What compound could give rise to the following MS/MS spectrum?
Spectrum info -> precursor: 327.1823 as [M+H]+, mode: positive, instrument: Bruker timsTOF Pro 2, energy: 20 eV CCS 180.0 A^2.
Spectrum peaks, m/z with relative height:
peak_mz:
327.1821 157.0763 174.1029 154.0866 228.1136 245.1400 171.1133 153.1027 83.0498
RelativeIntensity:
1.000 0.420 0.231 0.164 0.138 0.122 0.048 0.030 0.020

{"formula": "C18H22N4O2", "smiles": "C1(C)CC1C(=O)NCCC(=O)NCc1ncc(-c2ccccc2)[nH]1"}
